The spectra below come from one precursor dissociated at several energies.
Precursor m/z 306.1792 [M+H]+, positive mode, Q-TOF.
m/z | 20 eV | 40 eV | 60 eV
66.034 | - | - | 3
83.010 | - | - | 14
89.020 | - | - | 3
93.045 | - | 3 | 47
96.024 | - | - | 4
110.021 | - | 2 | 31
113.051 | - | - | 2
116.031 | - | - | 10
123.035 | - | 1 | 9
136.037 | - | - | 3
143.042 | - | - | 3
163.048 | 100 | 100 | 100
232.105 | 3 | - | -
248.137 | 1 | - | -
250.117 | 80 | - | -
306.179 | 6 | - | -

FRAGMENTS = 250.117 C10H15F3N3O+; 163.048 C6H6F3N2+; 116.031 C5H4F2N+; 93.045 C5H5N2+; 83.010 C2H2F3+
FORMULA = C14H22F3N3O
SMILES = CC1(C)CC(NCc2cnn(CC(F)(F)F)c2)C(C)(C)O1
